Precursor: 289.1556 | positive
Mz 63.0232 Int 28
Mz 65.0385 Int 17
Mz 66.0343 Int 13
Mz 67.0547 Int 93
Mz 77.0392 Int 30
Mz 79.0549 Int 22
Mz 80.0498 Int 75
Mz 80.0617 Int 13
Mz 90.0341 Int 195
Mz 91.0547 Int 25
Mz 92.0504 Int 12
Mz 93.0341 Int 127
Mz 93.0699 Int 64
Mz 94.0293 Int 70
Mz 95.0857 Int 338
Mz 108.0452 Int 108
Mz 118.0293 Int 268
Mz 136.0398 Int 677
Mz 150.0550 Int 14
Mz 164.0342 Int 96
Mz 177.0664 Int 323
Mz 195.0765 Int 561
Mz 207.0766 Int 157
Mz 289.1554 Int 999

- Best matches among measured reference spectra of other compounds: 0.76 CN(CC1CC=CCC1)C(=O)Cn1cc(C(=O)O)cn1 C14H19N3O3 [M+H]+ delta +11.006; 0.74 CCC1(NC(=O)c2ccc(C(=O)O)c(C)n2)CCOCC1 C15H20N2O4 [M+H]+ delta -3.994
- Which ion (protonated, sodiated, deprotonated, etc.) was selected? [M+H]+
- Candidate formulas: C7H22FN6O3P (+2.8 ppm), C15H25ClO3 (-3.1 ppm), C16H20N2O3 (+3.2 ppm), C12H24F3O2P (+6.0 ppm), C13H24N2O3S (-8.5 ppm); 21 CHNOPSFCl formulas within 10 ppm
- Molecular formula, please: C16H20N2O3
- Major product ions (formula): 195.0765 C9H11N2O3+, 136.0398 C7H6NO2+, 95.0857 C7H11+
- Please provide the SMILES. Cc1nc(C(=O)N(C)CC2CC=CCC2)ccc1C(=O)O
- MS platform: Bruker timsTOF Pro 2
- CE: stepped 20/40/60 eV
- CCS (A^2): 171.1
